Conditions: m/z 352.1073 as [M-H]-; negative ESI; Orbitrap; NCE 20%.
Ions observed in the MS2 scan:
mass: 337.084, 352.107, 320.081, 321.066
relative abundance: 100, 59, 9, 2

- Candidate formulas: C15H20N3O5P (+1.5 ppm), C20H14F3N3 (+1.7 ppm), C9H17ClF5N7 (-2.4 ppm), C14H19N5O4S (-3.4 ppm); 40 CHNOPSFCl formulas within 5 ppm
- Composition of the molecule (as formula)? C14H19N5O4S
- Precursor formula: C14H18N5O4S-
- Label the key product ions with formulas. 337.084 C13H15N5O4S-, 320.081 C13H14N5O3S-
- Calculate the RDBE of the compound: 8
- Name: Gefapixant
- Inferred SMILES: COc1cc(C(C)C)c(Oc2cnc(N)nc2N)cc1S(N)(=O)=O
